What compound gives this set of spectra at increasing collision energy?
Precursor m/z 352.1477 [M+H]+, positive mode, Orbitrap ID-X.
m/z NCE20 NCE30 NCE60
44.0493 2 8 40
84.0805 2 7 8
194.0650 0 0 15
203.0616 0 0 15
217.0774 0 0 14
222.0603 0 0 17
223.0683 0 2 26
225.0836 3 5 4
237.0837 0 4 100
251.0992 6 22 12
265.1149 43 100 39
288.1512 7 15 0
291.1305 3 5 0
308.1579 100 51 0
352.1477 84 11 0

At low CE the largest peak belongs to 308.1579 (C16H20F2N3O+); by high CE, 237.0837 (C12H11F2N2O+) is largest.
What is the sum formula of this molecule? C17H19F2N3O3. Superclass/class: Quinolines and derivatives / Quinoline carboxylic acids. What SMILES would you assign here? CCn1cc(C(=O)O)c(=O)c2cc(F)c(N3CCNC(C)C3)c(F)c21. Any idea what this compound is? lomefloxacin.
